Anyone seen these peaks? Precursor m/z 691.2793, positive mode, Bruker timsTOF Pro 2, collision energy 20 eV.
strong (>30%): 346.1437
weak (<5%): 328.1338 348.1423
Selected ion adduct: [2M+H]+. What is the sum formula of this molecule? C14H23N3O5S. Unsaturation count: 5.
